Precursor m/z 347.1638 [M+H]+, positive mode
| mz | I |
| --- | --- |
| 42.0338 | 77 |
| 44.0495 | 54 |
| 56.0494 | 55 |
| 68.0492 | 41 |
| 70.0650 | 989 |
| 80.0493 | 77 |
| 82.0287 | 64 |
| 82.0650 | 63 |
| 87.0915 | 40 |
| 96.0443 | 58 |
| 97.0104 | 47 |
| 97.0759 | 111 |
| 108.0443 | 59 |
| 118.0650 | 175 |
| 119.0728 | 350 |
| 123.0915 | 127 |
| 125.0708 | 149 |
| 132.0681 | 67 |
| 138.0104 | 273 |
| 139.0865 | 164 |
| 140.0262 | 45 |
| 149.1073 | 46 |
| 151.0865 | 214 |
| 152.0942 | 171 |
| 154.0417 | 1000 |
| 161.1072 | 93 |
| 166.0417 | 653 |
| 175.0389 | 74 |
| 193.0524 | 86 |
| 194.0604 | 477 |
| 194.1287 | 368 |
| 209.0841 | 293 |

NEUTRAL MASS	346.1560
CANDIDATE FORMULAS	C11H22F4N6S (+0.7 ppm), C18H23ClN4O (+1.4 ppm), C13H28F2N2O2S2 (+1.4 ppm), C8H21ClF2N10O (+2.6 ppm), C16H19FN6O2 (+3.4 ppm); 31 CHNOPSFCl formulas within 5 ppm
FORMULA	C18H23ClN4O
SMILES	C1CN(Cc2cc(=O)nc(C(C)C)[nH]2)CCN1c1ccccc1Cl
INSTRUMENT	Orbitrap ID-X
COLLISION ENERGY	60% (normalized)
